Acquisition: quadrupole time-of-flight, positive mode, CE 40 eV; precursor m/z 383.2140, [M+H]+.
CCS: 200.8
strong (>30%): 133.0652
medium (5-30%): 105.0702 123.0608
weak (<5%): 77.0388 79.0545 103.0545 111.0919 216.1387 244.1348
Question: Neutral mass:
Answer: 382.2057
Question: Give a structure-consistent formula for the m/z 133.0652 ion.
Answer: C9H9O+
Question: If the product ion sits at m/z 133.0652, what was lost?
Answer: C14H19FN2O
Question: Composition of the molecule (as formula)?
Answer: C23H27FN2O2
Question: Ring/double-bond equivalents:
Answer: 11
Question: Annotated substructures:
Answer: amide; benzene ring; piperidine; aryl fluoride
Question: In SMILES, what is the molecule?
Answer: Cc1cc(C)cc(C(=O)N2CCCC(C(=O)NC(C)c3ccccc3F)C2)c1
Question: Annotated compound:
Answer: 1-(3,5-dimethylbenzoyl)-N-[1-(2-fluorophenyl)ethyl]piperidine-3-carboxamide
